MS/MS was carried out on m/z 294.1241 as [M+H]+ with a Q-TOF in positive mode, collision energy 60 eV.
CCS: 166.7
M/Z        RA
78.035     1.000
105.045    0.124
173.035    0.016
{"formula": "C17H15N3O2", "groups": "amide; benzene ring; pyridine; pyrimidine", "smiles": "Cc1ccc(C)c(NC(=O)c2cnc3ccccn3c2=O)c1", "name": "N-(2,5-dimethylphenyl)-4-oxo-4H-pyrido[1,2-a]pyrimidine-3-carboxamide"}
